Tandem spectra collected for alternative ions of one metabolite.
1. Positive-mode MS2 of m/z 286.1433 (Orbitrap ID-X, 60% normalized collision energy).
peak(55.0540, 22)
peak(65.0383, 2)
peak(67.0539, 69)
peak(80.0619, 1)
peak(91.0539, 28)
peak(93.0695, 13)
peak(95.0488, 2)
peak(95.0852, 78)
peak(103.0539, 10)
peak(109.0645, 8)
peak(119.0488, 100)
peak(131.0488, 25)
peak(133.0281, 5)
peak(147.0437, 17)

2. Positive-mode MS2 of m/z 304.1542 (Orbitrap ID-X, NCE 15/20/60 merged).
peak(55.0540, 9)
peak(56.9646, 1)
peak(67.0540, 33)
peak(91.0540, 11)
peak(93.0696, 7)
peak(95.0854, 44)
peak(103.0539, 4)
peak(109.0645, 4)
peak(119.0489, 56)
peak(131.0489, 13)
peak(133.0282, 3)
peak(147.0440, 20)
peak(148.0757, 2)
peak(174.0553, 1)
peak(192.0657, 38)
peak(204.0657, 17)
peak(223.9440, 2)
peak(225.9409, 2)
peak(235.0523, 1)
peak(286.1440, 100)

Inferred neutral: 303.1466 from 286.1433 as [M+H-H2O]+, 303.1469 from 304.1542 as [M+H]+
{"formula": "C17H21NO4", "fragments": "from the [M+H]+ precursor, 286.1440 C17H20NO3+, 192.0657 C10H10NO3+, 119.0489 C8H7O+, 95.0854 C7H11+, 67.0540 C5H7+", "smiles": "O=C1OC(C(=O)NCC2(O)CCCCC2)Cc2ccccc21"}
